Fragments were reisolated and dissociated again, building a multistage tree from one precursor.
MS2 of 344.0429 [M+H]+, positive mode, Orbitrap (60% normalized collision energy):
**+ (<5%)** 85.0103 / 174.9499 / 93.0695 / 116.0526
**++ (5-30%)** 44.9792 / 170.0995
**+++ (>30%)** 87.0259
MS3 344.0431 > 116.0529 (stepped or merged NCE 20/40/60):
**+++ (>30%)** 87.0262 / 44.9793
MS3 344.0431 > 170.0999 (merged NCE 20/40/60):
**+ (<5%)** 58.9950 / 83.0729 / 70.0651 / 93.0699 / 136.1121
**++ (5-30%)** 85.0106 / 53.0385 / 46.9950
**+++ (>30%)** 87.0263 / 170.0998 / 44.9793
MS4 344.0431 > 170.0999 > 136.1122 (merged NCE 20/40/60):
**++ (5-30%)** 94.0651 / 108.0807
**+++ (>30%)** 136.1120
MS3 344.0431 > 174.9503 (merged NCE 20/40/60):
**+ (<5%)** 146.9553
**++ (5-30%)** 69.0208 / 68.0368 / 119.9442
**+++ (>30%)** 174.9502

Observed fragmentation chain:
C13H19BrN3OS+ -(C8H9BrN2O)-> C5H10NS+
C13H19BrN3OS+ -(C4H3BrN2O)-> C9H16NS+ -(H2S)-> C9H14N+
C13H19BrN3OS+ -(C9H15NS)-> C4H4BrN2O+
Formula: C13H18BrN3OS
Smiles: Brc1cnc(OC2CCN(C3CCSC3)CC2)nc1
